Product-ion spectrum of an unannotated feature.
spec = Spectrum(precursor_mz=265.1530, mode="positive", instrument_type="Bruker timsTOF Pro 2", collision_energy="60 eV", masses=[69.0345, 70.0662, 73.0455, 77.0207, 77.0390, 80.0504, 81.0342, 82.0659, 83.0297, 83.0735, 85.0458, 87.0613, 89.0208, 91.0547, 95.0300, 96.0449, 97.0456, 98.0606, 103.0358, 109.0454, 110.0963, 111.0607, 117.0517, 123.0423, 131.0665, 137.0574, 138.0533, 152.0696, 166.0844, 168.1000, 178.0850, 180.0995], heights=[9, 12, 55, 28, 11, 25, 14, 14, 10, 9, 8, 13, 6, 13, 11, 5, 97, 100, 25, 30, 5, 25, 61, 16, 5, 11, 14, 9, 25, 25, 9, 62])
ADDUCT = [M+H]+
FORMULA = C12H19F3N2O
SMILES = C1(=O)CC(CN2CCCC(CC(F)(F)F)C2)CN1
